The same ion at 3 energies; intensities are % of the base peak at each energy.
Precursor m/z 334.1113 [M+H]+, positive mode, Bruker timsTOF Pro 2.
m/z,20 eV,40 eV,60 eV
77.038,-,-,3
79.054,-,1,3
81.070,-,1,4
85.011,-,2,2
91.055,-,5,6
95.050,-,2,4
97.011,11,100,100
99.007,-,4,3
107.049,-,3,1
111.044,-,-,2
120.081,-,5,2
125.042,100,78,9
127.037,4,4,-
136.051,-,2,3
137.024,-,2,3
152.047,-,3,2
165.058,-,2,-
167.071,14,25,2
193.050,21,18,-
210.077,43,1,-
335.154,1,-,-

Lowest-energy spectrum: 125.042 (C7H9S+) on top. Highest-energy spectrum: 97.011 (C5H5S+) on top.
{"fragments": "210.077 C10H12NO4+; 193.050 C10H9O4+; 167.071 C9H11O3+; 125.042 C7H9S+; 97.011 C5H5S+", "formula": "C17H19NO4S", "smiles": "O(C)c1cc(C(=O)NC(CC)c2cccs2)cc2c1OCCO2"}
